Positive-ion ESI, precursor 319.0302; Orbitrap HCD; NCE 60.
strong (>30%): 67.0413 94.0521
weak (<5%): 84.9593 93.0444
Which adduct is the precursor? [M+H]+
The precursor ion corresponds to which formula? C15H12ClN2O2S+
What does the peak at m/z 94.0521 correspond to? C5H6N2+
Elemental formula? C15H11ClN2O2S
Identified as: 4-chloro-N-pyridin-3-ylnaphthalene-1-sulfonamide
Proposed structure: O=S(=O)(Nc1cccnc1)c1ccc(Cl)c2ccccc12
